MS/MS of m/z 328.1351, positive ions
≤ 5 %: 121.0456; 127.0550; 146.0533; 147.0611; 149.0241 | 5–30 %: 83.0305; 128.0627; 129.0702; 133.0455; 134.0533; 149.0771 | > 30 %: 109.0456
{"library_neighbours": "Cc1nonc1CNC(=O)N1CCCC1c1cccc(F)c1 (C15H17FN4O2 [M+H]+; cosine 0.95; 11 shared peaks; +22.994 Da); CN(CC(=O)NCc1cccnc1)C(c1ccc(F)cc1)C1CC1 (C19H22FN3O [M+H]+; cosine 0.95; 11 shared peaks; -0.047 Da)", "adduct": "[M+H]+", "candidate_formulas": "C19H18FNO3 (+2.3 ppm), C11H25N3O4S2 (-2.5 ppm), C14H27ClFNS2 (+6.3 ppm), C12H21N7S2 (-6.6 ppm); 47 CHNOPSFCl formulas within 10 ppm", "formula": "C19H18FNO3", "smiles": "CN(C(=O)c1cccc2c1OCO2)C(c1ccc(F)cc1)C1CC1", "instrument": "Bruker timsTOF Pro 2", "collision_energy": "60 eV", "ccs": "252.6"}
